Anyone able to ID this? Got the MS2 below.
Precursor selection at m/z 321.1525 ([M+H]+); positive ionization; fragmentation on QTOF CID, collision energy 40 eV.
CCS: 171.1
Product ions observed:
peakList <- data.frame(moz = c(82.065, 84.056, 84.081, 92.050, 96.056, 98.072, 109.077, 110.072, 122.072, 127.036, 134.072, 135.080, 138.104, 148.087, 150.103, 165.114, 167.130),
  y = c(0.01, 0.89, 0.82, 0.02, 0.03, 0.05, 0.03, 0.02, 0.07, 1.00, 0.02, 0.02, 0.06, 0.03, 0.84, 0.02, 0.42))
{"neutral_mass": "320.1449", "precursor_ion": "C16H19F2N4O+", "fragments": "148.087 C8H10N3+, 127.036 C7H5F2+, 98.072 C4H8N3+, 84.081 C5H10N+, 84.056 C3H6N3+", "diagnostic_ions": "84.081 = tetrahydropyridinium (piperidine type)", "formula": "C16H18F2N4O", "rdbe": "9", "groups": "amide; benzene ring; piperidine; aryl fluoride", "smiles": "Cc1nc(C2CCCCN2C(=O)Cc2c(F)cccc2F)n[nH]1"}
